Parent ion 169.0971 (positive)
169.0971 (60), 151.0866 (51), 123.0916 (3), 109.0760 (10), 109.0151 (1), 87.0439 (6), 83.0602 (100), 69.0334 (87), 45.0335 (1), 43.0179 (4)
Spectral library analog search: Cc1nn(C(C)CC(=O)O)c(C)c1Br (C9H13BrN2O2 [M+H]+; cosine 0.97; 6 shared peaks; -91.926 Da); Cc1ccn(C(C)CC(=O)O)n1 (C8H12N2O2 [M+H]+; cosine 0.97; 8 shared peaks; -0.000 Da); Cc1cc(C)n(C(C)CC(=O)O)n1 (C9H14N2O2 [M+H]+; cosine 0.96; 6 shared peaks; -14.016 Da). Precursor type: [M+H]+. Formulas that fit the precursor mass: C8H12N2O2 (-0.3 ppm). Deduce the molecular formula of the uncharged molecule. C8H12N2O2. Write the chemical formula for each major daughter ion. 151.0866 C8H11N2O+; 109.0760 C6H9N2+; 87.0439 C4H7O2+; 83.0602 C4H7N2+; 69.0334 C4H5O+. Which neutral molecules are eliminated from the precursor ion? H2O (water) to 151.0866. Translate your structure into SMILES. Cc1ccn(CC(C)C(=O)O)n1. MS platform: Orbitrap ID-X. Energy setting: NCE 20%.
